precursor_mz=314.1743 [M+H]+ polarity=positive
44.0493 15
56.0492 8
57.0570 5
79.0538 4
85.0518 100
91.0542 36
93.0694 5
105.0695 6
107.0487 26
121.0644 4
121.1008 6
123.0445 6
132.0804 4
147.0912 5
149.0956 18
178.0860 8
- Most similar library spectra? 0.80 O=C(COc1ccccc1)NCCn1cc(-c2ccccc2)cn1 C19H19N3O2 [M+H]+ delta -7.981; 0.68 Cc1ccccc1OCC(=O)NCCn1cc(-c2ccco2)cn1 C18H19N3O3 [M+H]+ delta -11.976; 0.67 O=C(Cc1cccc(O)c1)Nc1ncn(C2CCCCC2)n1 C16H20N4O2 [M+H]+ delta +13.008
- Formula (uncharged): C19H23NO3
- Structure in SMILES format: CC(C)c1ccc(OCC(=O)NCCOc2ccccc2)cc1
- MS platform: Orbitrap ID-X
- Energy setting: NCE 60%
